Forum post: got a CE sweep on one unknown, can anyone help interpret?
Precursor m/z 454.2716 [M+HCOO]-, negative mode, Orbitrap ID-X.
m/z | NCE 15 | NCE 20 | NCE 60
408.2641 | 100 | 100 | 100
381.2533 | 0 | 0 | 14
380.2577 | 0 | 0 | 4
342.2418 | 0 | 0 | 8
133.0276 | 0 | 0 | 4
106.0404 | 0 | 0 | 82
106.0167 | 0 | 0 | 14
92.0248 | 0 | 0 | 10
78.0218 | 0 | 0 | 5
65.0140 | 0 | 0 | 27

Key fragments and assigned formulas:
408.2641 C25H34N3O2-; 381.2533 C24H33N2O2-; 106.0404 C5H4N3-; 106.0167 C5H2N2O-; 92.0248 C4H2N3-; 65.0140 C3HN2-
Molecular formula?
C25H35N3O2
Which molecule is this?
Zuranolone
Deduced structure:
CC1(O)CCC2C(CCC3C2CCC2(C)C(C(=O)Cn4cc(C#N)cn4)CCC32)C1
